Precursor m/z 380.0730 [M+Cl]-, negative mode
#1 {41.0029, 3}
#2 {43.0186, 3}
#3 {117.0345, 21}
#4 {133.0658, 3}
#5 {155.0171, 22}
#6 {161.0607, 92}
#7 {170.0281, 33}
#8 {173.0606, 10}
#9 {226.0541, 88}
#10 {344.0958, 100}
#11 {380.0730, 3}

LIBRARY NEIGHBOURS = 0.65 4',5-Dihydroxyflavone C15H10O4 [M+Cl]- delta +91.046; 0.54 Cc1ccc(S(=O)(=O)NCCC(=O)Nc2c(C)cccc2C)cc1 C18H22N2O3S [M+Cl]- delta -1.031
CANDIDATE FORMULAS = C18H19NO4S (+0.3 ppm), C11H25ClN3O3PS (-2.0 ppm), C18H17ClFN3O (-2.4 ppm); 38 CHNOPSFCl formulas within 5 ppm
FORMULA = C18H19NO4S
FRAGMENTS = 344.0958 C18H18NO4S-, 226.0541 C10H12NO3S-, 161.0607 C10H9O2-
NEUTRAL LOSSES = ClH (hydrogen chloride) to 344.0958
GROUPS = alcohol, sulfonamide, benzene ring, furan
SMILES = Cc1cccc(S(=O)(=O)NCCC(O)c2cc3ccccc3o2)c1
INSTRUMENT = Orbitrap ID-X, MSn scans merged into one pseudo-MS2
COLLISION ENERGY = stepped or merged NCE 15/20/40/60
